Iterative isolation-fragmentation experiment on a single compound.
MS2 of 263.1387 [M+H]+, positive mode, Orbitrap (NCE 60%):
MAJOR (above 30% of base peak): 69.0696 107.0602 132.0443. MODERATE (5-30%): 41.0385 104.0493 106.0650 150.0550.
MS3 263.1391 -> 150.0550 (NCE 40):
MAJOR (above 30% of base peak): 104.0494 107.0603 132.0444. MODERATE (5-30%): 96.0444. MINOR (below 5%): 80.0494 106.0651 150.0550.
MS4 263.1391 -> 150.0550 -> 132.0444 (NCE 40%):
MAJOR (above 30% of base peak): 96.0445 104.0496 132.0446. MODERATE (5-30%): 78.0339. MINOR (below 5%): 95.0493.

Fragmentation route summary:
C14H19N2O3+ -(C6H11NO)-> C8H8NO2+ -(H2O)-> C8H6NO+
Formula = C14H18N2O3
Smiles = O=C(O)CC(NC(=O)C1CCCC1)c1ccccn1
